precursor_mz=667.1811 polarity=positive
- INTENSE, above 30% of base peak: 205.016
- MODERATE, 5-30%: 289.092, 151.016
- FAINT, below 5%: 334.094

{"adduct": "[2M+H]+", "formula": "C16H16ClN3O3", "fragments": "205.016 C10H6ClN2O+", "rdbe": "10", "groups": "carboxylic acid, amide, benzene ring, pyrrolidine, pyrazole, aryl chloride", "name": "1-[1-(4-chlorophenyl)-1H-pyrazole-4-carbonyl]-3-methylpyrrolidine-3-carboxylic acid", "smiles": "CC1(C(=O)O)CCN(C(=O)c2cnn(-c3ccc(Cl)cc3)c2)C1", "instrument": "Bruker timsTOF Pro 2", "collision_energy": "60 eV", "ccs": "249.0"}
